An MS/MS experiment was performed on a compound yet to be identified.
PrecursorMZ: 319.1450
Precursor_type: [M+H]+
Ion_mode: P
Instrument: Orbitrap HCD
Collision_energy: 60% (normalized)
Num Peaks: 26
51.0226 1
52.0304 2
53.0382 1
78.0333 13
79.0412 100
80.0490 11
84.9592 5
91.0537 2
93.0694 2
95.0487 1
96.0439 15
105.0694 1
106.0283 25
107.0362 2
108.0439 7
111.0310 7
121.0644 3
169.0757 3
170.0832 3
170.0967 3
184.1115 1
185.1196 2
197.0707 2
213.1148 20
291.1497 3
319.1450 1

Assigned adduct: [M+H]+. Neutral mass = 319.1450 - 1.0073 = 318.1377 Da.
Filtering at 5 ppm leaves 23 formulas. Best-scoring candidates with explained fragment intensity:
C17H19FN2O3 -0.8 ppm, 98%
C12H20ClFN6O +1.9 ppm, 97%
C11H20FN6O2P +2.5 ppm, 98%
C20H18N2O2 +2.8 ppm, 95%
C10H16F2N8O2 +4.1 ppm, 97%
Coverage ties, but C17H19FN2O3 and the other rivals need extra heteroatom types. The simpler C20H18N2O2 is right (+2.8 ppm; RDBE 13).
Top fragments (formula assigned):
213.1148 C14H15NO+, loss of C6H4NO
170.0832 C11H10N2+, loss of C9H9O2
121.0644 C8H9O+, loss of C12H10N2O
108.0439 C6H6NO+, loss of C14H13NO
106.0283 C6H4NO+, loss of C14H15NO
80.0490 C5H6N+, loss of C15H13NO2
79.0412 C5H5N+, loss of C15H14NO2
78.0333 C5H4N+, loss of C15H15NO2
Substructures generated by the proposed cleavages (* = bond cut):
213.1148 *Nc1ccc(Oc2ccc(C)c(C)c2)cc1
121.0644 *Oc1ccc(C)c(C)c1
108.0439 *C(=O)c1ccncc1
106.0283 *C(=O)c1ccncc1
Answer: C20H18N2O2, Cc1ccc(Oc2ccc(NC(=O)c3ccncc3)cc2)cc1C
